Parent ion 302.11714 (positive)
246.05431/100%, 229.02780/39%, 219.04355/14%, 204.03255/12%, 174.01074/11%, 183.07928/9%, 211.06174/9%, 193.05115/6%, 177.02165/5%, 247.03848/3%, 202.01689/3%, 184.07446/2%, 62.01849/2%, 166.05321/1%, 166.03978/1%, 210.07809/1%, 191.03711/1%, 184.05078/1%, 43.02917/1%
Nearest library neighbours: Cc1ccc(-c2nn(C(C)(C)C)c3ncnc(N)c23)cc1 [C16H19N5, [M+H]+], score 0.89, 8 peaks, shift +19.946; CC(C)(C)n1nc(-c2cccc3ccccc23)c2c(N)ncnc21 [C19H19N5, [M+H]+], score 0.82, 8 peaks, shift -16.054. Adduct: [M+H]+. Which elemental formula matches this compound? C15H16ClN5. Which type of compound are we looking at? Pyrazoles. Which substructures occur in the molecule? benzene ring; pyrazole; pyrimidine; aryl chloride. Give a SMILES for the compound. CC(C)(C)n1nc(-c2ccc(Cl)cc2)c2c(N)ncnc21. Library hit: PP-2. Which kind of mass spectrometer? Orbitrap ID-X. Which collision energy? 60% (normalized).
